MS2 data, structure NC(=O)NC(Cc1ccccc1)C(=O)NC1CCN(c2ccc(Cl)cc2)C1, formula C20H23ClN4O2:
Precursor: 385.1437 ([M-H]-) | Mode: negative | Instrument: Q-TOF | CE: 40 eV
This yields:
91.0565:6 140.0279:7 146.0605:6 167.0382:4 186.0926:21 193.0549:10 195.0710:13 221.0524:3 223.0649:17 250.0763:100 325.1120:67 342.1418:11
